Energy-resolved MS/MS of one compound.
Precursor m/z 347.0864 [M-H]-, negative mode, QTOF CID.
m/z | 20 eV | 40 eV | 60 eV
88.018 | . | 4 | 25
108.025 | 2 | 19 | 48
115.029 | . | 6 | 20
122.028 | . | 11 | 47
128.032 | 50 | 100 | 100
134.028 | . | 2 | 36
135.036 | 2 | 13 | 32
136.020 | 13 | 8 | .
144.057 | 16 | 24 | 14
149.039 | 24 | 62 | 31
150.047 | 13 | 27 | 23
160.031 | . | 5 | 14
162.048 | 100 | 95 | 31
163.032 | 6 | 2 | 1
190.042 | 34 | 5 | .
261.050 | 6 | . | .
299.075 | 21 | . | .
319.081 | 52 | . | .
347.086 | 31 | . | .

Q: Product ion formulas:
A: 135.036 C7H4FN2-, 128.032 C6H4F2N-, 108.025 C6H3FN-, 88.018 C6H2N-
Q: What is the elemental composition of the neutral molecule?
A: C15H11F3N6O
Q: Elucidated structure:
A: O=C(CNc1cc(-n2cnnn2)ccc1F)Nc1cc(F)ccc1F
